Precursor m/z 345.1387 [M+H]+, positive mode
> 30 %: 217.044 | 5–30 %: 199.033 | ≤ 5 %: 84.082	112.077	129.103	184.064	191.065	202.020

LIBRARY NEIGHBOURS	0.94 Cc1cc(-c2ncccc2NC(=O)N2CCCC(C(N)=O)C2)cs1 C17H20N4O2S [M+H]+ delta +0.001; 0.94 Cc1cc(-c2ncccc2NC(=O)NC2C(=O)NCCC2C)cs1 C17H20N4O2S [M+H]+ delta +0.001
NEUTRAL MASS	344.1307
CANDIDATE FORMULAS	C17H20N4O2S (+2.1 ppm), C16H22ClF5 (-4.6 ppm), C13H20N4O7 (-5.2 ppm), C11H20ClF3N6O (-7.3 ppm), C21H22ClFO (-8.4 ppm); 74 CHNOPSFCl formulas within 10 ppm
FORMULA	C17H20N4O2S
RDBE	10
SMILES	Cc1ccc(-c2ncccc2NC(=O)N2CCCC(C(N)=O)C2)s1
NAME	N1-[2-(5-methylthiophen-2-yl)pyridin-3-yl]piperidine-1,3-dicarboxamide
INSTRUMENT	Bruker timsTOF Pro 2
COLLISION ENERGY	40 eV
CCS	178.9
